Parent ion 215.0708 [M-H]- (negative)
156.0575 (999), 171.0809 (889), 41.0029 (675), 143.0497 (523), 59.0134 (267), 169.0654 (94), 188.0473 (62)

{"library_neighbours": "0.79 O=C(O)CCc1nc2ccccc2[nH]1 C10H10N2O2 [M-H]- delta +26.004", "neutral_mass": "216.0786", "formula": "C13H12O3", "smiles": "O=C(O)CCc1ccc2ccccc2c1O", "instrument": "Orbitrap ID-X", "collision_energy": "NCE 60%"}
